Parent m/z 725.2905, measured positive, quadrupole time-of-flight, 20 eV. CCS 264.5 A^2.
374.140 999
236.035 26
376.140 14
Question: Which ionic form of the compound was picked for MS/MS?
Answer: [2M+Na]+
Question: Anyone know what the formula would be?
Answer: C18H25NO4S
Question: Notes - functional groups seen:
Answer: methoxy; sulfonamide; benzene ring
Question: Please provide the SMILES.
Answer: COCc1ccccc1S(=O)(=O)N1CC2(CCOCC2)C1C1CC1
